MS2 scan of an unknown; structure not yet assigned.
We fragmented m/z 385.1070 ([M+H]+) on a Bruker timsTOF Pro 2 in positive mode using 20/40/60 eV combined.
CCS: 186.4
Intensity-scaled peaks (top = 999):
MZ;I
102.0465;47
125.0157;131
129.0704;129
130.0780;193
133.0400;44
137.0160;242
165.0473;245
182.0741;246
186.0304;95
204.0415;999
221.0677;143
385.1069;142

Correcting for [M+H]+, the parent compound comes out at 385.1070 - 1.0073 = 384.0997 Da.
Accurate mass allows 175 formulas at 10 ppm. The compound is C19H17ClN4O3 (+2.1 ppm, 13 rings plus double bonds).
Fragments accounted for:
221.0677 C9H9N4O3+, loss of C10H9Cl
182.0741 C10H13ClN+, loss of C9H5N3O3
165.0473 C10H10Cl+, loss of C9H8N4O3
137.0160 C8H6Cl+, loss of C11H12N4O3
130.0780 C10H10+, loss of C9H8ClN4O3
Observed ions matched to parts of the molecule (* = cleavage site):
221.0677 *NC(=O)c1cc(C)c2c(=O)[nH]c(O)nc2n1
182.0741 *NCC1(c2ccc(Cl)cc2)CC1
165.0473 *CC1(c2ccc(Cl)cc2)CC1
130.0780 *CC1(c2ccc(*)cc2)CC1
Conclusion: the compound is Cc1cc(C(=O)NCC2(c3ccc(Cl)cc3)CC2)nc2nc(O)[nH]c(=O)c12, formula C19H17ClN4O3.
